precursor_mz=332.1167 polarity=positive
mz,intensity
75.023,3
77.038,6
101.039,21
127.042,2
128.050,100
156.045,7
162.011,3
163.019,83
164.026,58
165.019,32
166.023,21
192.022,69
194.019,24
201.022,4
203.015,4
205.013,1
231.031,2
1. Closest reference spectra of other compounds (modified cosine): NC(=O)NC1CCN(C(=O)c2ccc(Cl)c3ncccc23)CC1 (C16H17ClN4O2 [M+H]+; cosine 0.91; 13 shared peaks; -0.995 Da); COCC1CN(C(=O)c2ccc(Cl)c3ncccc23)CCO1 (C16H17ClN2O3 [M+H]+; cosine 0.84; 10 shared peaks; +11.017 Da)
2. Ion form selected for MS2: [M+H]+
3. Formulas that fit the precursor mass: C17H18ClN3O2 (+2.0 ppm), C9H23Cl2N7S (-5.6 ppm), C13H22N3O3PS (-7.6 ppm), C10H23ClN3O5P (+9.2 ppm); 58 CHNOPSFCl formulas within 10 ppm
4. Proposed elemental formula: C17H18ClN3O2
5. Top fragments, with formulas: 192.022 C10H7ClNO+, 164.026 C9H7ClN+, 156.045 C10H6NO+, 128.050 C9H6N+, 77.038 C6H5+
6. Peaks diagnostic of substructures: 77.038 = phenyl
7. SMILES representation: c1(C(=O)N2CCCC2C(=O)N(C)C)ccc(Cl)c2ncccc12
8. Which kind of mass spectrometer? Bruker timsTOF Pro 2
9. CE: 60 eV
10. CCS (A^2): 175.4
